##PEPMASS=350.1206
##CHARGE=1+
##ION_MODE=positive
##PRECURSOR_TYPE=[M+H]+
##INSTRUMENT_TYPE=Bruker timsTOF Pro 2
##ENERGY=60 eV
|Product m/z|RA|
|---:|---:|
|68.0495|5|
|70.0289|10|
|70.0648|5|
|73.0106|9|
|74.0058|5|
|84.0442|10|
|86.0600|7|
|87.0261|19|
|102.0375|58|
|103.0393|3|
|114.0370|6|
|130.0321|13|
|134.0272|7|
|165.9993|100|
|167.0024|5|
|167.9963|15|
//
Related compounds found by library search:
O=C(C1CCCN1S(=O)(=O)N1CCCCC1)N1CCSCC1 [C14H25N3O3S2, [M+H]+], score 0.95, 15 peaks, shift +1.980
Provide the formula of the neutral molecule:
C13H23N3O4S2
Which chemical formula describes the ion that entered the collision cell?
C13H24N3O4S2+
Predicted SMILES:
O=C(C1CCCN1S(=O)(=O)N1CCOCC1)N1CCSCC1
Identify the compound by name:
4-{[2-(thiomorpholine-4-carbonyl)pyrrolidin-1-yl]sulfonyl}morpholine
